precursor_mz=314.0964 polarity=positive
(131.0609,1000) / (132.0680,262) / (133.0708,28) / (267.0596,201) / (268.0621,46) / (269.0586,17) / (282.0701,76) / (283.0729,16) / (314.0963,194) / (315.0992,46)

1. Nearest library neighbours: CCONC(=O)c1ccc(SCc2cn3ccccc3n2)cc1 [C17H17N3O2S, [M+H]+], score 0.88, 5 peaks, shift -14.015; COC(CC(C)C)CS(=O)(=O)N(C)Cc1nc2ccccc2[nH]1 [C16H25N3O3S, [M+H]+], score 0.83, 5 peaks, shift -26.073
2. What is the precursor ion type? [M+H]+
3. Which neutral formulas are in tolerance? C16H15N3O2S (+2.0 ppm), C9H15F3N5O2P (-7.7 ppm), C14H14F3N3S (+9.8 ppm); 52 CHNOPSFCl formulas within 10 ppm
4. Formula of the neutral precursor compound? C16H15N3O2S
5. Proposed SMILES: CONC(=O)c1ccccc1SCc1cn2ccccc2n1
6. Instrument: Bruker timsTOF Pro 2
7. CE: 20 eV
8. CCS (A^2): 167.7
